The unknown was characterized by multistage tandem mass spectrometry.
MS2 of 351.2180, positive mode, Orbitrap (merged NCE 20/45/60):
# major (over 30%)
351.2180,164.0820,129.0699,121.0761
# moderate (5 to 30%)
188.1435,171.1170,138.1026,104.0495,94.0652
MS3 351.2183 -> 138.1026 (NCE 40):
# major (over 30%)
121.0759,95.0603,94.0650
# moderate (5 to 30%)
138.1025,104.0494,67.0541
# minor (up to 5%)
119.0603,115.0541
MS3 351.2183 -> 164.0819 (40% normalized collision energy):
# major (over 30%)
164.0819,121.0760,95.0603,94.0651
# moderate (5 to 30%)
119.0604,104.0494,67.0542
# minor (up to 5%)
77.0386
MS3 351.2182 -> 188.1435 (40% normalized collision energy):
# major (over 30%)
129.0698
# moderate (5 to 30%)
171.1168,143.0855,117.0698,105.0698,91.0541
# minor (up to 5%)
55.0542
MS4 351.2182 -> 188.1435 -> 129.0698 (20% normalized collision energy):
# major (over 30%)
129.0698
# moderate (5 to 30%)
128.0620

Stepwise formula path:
C21H27N4O+ -(C14H15NO)-> C7H12N3+
C21H27N4O+ -(C13H17N)-> C8H10N3O+
C21H27N4O+ -(C8H9N3O)-> C13H18N+ -(C3H9N)-> C10H9+
Question: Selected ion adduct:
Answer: [M+H]+
Question: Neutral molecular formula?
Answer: C21H26N4O
Question: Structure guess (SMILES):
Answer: O=C(NC1CCc2nc[nH]c2C1)NC1C2CCC1Cc1ccccc1C2
Question: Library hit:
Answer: 1-(4,5,6,7-tetrahydro-1H-1,3-benzodiazol-5-yl)-3-{tricyclo[8.2.1.0,3,8]trideca-3,5,7-trien-13-yl}urea
